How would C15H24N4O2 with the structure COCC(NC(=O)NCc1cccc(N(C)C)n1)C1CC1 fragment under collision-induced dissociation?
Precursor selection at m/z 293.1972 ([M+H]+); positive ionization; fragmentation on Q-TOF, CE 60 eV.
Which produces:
abundant [> 30 %]: 106.065 [C7H8N+] / 94.065 [C6H8N+]. less abundant [5–30 %]: 135.092 [C8H11N2+] / 120.068 [C7H8N2+] / 119.061 [C7H7N2+] / 92.049 [C6H6N+] / 91.041 [C6H5N+] / 80.049 [C5H6N+] / 79.054 [C6H7+] / 77.039 [C6H5+] / 65.039 [C5H5+]. low abundance [≤ 5 %]: 108.081 [C7H10N+].
Ion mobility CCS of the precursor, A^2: 170.6
